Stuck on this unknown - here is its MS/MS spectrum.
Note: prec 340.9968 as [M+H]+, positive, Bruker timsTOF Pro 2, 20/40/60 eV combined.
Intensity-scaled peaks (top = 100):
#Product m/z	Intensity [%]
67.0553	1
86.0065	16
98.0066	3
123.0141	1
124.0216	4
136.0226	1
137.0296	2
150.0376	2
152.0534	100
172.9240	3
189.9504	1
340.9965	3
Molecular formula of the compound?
C13H13BrN2O2S
What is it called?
5-bromo-N-[1-(1,3-thiazol-2-yl)cyclopentyl]furan-2-carboxamide
Translate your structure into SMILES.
O=C(NC1(c2nccs2)CCCC1)c1ccc(Br)o1
